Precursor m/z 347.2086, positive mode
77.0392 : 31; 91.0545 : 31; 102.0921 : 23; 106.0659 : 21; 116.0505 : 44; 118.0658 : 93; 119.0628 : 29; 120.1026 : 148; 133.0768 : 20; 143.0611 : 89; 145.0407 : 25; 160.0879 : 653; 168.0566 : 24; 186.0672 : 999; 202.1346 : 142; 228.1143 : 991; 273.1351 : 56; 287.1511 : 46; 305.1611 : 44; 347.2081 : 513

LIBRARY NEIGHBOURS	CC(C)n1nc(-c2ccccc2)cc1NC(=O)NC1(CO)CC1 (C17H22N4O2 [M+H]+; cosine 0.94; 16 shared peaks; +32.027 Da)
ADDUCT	[M+H]+
CANDIDATE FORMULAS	C18H26N4O3 (+2.4 ppm), C16H28F2N4S (+3.0 ppm), C11H23FN10O2 (+6.9 ppm); 26 CHNOPSFCl formulas within 10 ppm
FORMULA	C18H26N4O3
FRAGMENTS	228.1143 C13H14N3O+, 186.0672 C10H8N3O+, 160.0879 C9H10N3+
SMILES	COCCC(CO)NC(=O)Nc1cc(-c2ccccc2)nn1C(C)C
INSTRUMENT	Bruker timsTOF Pro 2
COLLISION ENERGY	20/40/60 eV combined
CCS	190.0
